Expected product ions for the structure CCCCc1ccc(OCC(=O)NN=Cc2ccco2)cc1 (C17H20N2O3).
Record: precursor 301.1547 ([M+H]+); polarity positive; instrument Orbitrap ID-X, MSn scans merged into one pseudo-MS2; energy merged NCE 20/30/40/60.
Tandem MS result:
# strong
151.0499 / 123.0550 / 94.0285 / 301.1542 / 91.0540 / 163.1115 / 111.0550 / 95.0363
# medium
121.0281 / 283.1441 / 94.0410 / 229.1222 / 65.0384 / 121.0645 / 152.0577 / 68.0255 / 105.0445 / 81.0333 / 110.0471 / 81.0445
